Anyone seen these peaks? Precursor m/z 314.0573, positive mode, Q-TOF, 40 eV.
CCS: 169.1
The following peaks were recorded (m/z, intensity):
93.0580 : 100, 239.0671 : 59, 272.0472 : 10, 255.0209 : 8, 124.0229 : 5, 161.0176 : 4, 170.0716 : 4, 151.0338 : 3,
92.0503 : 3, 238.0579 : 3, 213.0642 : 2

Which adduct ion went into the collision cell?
[M+H]+
Formula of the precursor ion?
C13H11F3N3OS+
m/z 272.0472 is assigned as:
C11H9F3N3S+
Losses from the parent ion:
C2H2O (ketene) to 272.0472
Which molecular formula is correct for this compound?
C13H10F3N3OS
How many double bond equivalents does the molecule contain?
9
Identify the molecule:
N-(4-{[4-(trifluoromethyl)pyrimidin-2-yl]sulfanyl}phenyl)acetamide
Best-matching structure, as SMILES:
CC(=O)Nc1ccc(Sc2nccc(C(F)(F)F)n2)cc1
